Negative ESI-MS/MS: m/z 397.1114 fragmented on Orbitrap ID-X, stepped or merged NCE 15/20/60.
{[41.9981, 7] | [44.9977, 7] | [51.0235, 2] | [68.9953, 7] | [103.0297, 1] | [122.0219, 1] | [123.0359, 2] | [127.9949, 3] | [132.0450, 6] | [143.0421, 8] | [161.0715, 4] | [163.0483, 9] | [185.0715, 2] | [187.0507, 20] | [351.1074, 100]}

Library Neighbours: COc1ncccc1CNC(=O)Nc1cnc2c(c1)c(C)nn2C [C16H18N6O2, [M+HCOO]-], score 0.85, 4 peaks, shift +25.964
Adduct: [M+HCOO]-
Neutral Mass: 352.1147
Formula: C16H15F3N4O2
Fragments: 351.1074 C16H14F3N4O2-, 187.0507 C10H7N2O2-, 163.0483 C6H6F3N2-, 161.0715 C9H9N2O-, 143.0421 C6H5F2N2-, 132.0450 C8H6NO-, 68.9953 CF3-, 41.9981 CNO-
Rdbe: 10
Smiles: c1cc(NC(=O)c2cn(CC(F)(F)F)nc2C)cc2c1CCNC2=O
